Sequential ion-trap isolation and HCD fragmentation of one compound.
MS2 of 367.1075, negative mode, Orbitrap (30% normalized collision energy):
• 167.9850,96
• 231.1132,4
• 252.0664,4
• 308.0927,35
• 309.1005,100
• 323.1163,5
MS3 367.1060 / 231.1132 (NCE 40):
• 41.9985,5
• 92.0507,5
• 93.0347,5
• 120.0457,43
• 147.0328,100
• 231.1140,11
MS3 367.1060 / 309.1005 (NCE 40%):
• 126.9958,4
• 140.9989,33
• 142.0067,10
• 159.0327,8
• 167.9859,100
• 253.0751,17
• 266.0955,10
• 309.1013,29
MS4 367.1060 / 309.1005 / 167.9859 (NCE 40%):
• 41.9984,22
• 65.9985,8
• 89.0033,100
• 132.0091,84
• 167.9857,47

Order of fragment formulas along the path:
C17H20ClN2O5-, minus C4H5ClO3 gives C13H15N2O2-
C17H20ClN2O5-, minus C2H2O2 gives C15H18ClN2O3-, minus C8H15NO gives C7H3ClNO2-
Adduct	[M-H]-
Formula	C17H21ClN2O5
Smiles	CCC(=O)N1CCCCC1C(=O)Nc1ccc(OCC(=O)O)c(Cl)c1
